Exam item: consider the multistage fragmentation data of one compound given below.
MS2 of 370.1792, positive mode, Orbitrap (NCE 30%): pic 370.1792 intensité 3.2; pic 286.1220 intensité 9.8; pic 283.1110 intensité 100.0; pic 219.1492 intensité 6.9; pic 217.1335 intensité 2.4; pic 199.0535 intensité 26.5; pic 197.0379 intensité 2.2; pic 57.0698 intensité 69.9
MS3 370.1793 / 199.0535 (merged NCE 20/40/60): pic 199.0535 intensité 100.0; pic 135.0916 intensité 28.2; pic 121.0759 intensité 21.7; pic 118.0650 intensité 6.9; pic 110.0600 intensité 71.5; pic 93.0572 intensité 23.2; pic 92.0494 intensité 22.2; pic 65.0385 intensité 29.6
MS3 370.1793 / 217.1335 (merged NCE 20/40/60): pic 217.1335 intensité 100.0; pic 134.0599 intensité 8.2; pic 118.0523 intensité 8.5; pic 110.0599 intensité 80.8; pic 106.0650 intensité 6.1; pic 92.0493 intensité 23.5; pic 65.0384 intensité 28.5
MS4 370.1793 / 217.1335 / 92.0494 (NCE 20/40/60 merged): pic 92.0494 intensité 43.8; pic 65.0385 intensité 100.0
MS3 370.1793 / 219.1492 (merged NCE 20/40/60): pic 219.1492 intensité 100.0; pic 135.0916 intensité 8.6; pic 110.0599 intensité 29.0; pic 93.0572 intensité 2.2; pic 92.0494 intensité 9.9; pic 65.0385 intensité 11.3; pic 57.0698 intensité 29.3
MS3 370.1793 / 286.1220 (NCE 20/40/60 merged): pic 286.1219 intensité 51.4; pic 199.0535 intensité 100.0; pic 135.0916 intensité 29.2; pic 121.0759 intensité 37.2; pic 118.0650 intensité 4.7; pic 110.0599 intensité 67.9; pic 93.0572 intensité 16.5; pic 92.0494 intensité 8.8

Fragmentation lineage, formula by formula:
C17H28N3O4S+, minus C9H17NO2 gives C8H11N2O2S+
C17H28N3O4S+, minus C4H11NO3S gives C13H17N2O+, minus C7H11NO gives C6H6N+
C17H28N3O4S+, minus C4H9NO3S gives C13H19N2O+
C17H28N3O4S+, minus C5H8O gives C12H20N3O3S+
- What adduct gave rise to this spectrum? [M+H]+
- Assigned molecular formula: C17H27N3O4S
- Give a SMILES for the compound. CC(C)(C)C(=O)N(CCS(=O)(=O)N1CCOCC1)Cc1ccccn1
